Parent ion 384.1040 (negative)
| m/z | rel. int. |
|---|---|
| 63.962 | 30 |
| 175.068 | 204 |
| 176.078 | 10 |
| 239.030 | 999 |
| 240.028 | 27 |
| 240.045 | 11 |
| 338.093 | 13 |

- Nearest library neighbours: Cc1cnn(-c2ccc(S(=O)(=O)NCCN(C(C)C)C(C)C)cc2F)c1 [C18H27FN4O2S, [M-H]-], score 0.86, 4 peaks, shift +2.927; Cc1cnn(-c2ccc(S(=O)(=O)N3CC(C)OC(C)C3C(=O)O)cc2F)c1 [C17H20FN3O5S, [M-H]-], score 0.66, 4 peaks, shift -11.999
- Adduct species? [M+HCOO]-
- Neutral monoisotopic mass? 339.1053
- Which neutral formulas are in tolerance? C15H18FN3O3S (+1.5 ppm), C11H17N9S2 (+2.8 ppm), C10H19ClFN7OS (+4.0 ppm); 75 CHNOPSFCl formulas within 10 ppm
- Anyone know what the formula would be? C15H18FN3O3S
- Contained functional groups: amide, sulfone, benzene ring, pyrazole, aryl fluoride
- Report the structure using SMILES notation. O=S(=O)(CCC(=O)NCC)Cc1ccn(-c2cccc(F)c2)n1
- Instrument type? Bruker timsTOF Pro 2
- CE: 20 eV
- CCS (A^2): 183.4
